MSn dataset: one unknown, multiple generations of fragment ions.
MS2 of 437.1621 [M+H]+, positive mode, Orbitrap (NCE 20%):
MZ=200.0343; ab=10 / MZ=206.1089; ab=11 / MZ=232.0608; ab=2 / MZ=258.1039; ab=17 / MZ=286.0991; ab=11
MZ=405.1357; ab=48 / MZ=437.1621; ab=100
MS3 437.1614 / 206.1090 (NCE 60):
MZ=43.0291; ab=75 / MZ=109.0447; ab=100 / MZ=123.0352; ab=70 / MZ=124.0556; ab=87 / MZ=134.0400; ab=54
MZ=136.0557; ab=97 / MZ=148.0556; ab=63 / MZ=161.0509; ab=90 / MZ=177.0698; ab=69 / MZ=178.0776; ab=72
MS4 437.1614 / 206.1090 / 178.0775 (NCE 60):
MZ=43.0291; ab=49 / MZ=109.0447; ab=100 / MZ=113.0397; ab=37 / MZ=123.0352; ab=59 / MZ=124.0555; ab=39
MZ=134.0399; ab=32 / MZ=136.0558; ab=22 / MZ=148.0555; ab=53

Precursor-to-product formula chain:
C23H22FN4O4+, minus C12H9NO4 gives C11H13FN3+, minus C2H4 gives C9H9FN3+
So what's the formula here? C23H21FN4O4
Elucidated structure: CCc1c(-c2ccc(F)cc2)nn2c1NC(=O)C2CC(=O)Nc1ccccc1C(=O)OC
